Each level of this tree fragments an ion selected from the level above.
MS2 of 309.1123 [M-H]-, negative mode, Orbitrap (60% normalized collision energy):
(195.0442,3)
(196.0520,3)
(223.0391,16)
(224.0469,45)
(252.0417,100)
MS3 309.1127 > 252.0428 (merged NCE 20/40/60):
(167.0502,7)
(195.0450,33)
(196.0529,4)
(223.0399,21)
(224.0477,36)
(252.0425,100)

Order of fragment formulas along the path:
C19H17O4- -(C4H9)-> C15H8O4-
What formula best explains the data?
C19H18O4
Structure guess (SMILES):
CCCCOc1ccc(-c2cc3ccc(O)cc3oc2=O)cc1
Compound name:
3-(4-butoxyphenyl)-7-hydroxychromen-2-one
